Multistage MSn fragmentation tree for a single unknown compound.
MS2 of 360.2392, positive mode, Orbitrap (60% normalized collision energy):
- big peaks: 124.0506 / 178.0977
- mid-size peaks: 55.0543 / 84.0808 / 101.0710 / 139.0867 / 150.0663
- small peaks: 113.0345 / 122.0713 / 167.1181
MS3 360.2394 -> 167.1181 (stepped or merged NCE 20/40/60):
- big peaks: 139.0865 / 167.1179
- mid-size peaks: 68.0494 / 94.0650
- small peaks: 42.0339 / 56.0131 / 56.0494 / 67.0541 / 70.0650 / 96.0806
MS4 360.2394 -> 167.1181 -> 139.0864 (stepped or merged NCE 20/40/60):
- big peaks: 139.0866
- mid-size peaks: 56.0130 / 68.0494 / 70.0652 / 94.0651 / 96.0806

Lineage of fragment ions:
C19H30N5O2+ -(C10H15N3O)-> C9H15N2O+ -(C2H4)-> C7H11N2O+
ADDUCT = [M+H]+
FORMULA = C19H29N5O2
SMILES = O=C1NCCCN1C1CCN(c2cncc(OC3CCCCC3)n2)CC1
NAME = 1-{1-[6-(cyclohexyloxy)pyrazin-2-yl]piperidin-4-yl}-1,3-diazinan-2-one
